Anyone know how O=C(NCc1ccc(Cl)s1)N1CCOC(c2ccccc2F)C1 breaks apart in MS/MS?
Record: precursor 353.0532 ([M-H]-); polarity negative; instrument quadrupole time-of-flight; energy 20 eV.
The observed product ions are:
n	Ion m/z	rel. int.	ion
1	180.0833	999	C10H11FNO-
2	84.0463	330	C4H6NO-
3	137.0413	142	C8H6FO-
4	142.0669	113
5	353.0525	108	C16H15ClFN2O2S-
6	110.0072	89	C5H4NS-
7	150.0718	73	C9H9FN-
8	317.0770	65	C16H14FN2O2S-
9	109.0461	36	C7H6F-
10	160.0751	34	C10H10NO-
